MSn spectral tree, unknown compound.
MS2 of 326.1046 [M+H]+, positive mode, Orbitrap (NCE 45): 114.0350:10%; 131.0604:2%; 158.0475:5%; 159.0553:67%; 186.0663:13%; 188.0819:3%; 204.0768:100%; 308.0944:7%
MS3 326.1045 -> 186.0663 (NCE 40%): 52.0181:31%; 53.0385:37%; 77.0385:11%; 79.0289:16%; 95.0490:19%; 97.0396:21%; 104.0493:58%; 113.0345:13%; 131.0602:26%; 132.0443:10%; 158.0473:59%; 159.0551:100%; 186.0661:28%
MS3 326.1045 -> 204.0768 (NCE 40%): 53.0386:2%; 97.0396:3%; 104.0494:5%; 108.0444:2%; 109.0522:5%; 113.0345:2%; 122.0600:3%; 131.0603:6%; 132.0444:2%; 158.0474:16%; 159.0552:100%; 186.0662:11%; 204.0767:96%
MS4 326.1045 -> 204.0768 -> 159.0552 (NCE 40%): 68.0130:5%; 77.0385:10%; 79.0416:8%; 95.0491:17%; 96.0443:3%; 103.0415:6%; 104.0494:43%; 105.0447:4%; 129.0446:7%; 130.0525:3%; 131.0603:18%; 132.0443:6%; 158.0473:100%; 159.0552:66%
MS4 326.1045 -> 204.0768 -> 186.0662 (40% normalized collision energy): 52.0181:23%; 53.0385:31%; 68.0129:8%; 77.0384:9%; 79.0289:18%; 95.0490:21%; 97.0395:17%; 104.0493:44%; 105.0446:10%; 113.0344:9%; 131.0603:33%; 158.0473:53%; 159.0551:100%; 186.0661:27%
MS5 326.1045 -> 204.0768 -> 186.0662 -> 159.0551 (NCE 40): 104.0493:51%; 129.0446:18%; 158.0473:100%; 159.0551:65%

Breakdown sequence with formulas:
C16H13FN5O2+ -(C6H5FN2O)-> C10H8N3O+
What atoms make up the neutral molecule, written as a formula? C16H12FN5O2. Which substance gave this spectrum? Auglurant. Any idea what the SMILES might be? c1ncncc1Oc1cc(C)nc(C(=O)Nc2ccc(F)cn2)c1.
